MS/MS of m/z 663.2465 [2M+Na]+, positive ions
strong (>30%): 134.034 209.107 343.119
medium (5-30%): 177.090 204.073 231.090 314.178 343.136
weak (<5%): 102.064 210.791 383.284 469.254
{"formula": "C15H17FN4O3", "name": "2-(2-fluorophenoxy)-1-[2-(4-methyl-4H-1,2,4-triazol-3-yl)morpholin-4-yl]ethan-1-one", "smiles": "Cn1cnnc1C1CN(C(=O)COc2ccccc2F)CCO1", "instrument": "Bruker timsTOF Pro 2", "collision_energy": "60 eV", "ccs": "236.1"}
